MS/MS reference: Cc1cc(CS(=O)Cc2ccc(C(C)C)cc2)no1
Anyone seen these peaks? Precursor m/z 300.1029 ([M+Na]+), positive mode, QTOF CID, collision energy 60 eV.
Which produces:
#peak_mz|Rel. Int.|annotation
77.039|100|C6H5+
134.059|82|
107.051|31|
134.062|29|
106.068|24|
118.068|21|
79.053|16|
79.058|14|
79.054|12|C6H7+
114.089|12|
84.082|11|
102.037|11|C4H8NS+
177.058|11|
106.066|10|
72.044|9|
Collision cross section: 172.2
